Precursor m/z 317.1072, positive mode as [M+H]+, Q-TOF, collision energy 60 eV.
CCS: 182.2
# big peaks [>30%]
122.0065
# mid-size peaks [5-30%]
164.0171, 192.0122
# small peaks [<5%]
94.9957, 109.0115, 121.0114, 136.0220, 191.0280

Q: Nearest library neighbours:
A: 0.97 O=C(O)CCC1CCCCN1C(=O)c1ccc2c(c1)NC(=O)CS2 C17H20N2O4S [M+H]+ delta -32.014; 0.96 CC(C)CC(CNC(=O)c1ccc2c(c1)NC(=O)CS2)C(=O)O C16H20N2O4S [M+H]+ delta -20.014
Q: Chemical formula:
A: C15H16N4O2S
Q: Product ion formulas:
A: 192.0122 C9H6NO2S+; 164.0171 C8H6NOS+; 136.0220 C7H6NS+; 122.0065 C6H4NS+
Q: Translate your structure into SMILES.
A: CC(Cn1ccnc1)NC(=O)c1ccc2c(c1)NC(=O)CS2
Q: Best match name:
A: N-[1-(1H-imidazol-1-yl)propan-2-yl]-3-oxo-3,4-dihydro-2H-1,4-benzothiazine-6-carboxamide
